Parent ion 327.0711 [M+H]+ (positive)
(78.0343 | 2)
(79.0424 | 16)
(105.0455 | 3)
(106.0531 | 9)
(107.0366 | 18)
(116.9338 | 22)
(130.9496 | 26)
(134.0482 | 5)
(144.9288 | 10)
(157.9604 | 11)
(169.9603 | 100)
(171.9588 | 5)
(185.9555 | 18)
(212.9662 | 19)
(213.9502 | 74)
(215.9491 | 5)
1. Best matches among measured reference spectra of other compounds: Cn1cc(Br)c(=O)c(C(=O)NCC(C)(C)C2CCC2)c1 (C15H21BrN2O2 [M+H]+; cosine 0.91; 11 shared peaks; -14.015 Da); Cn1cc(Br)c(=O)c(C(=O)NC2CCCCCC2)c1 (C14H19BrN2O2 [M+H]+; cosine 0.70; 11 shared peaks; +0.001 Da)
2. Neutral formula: C14H19BrN2O2
3. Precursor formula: C14H20BrN2O2+
4. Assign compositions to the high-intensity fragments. 213.9502 C7H5BrNO2+, 212.9662 C7H6BrN2O+, 185.9555 C6H5BrNO+, 169.9603 C6H5BrN+, 157.9604 C5H5BrN+, 107.0366 C6H5NO+, 106.0531 C6H6N2+, 79.0424 C5H5N+
5. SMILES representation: CC1CCC(NC(=O)c2cn(C)cc(Br)c2=O)CC1
6. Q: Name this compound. 5-bromo-1-methyl-4-oxo-N-[(1r,4r)-4-methylcyclohexyl]-1,4-dihydropyridine-3-carboxamide
7. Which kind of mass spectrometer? Bruker timsTOF Pro 2
8. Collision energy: 60 eV
9. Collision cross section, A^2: 173.2
